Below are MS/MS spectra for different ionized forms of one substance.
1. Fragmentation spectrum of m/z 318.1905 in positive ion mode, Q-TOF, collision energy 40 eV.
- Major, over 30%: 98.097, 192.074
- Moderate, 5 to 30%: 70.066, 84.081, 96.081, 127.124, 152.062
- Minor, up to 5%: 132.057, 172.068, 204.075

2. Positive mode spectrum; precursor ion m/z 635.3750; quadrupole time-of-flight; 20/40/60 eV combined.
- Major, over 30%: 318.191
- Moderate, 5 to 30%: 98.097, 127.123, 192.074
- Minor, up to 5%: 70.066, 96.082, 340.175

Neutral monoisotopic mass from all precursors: 317.1832 from 318.1905 as [M+H]+, 317.1839 from 635.3750 as [2M+H]+.
{"formula": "C14H22F3N5", "fragments": "from the [2M+H]+ precursor, 318.191 C14H23F3N5+, 127.123 C7H15N2+, 98.097 C6H12N+, 96.082 C6H10N+", "smiles": "CN1CCC(NCc2nnc3n2CCCC3C(F)(F)F)CC1", "name": "1-methyl-N-{[8-(trifluoromethyl)-5H,6H,7H,8H-[1,2,4]triazolo[4,3-a]pyridin-3-yl]methyl}piperidin-4-amine"}
